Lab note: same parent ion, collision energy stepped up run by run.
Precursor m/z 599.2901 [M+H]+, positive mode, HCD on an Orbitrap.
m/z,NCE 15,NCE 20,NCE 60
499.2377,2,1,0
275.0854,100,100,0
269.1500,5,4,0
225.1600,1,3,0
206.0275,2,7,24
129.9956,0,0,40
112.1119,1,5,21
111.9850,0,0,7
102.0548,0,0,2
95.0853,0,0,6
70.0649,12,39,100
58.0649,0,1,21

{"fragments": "206.0275 C10H8NO2S+, 112.1119 C7H14N+, 70.0649 C4H8N+, 58.0649 C3H8N+", "formula": "C31H42N4O6S", "smiles": "CC(C(=O)NC(C(=O)N1CCCC1c1nc(C(=O)c2cccc(O)c2)cs1)C1CCCCC1)N(C)C(=O)OC(C)(C)C", "name": "cIAP1 ligand 1"}
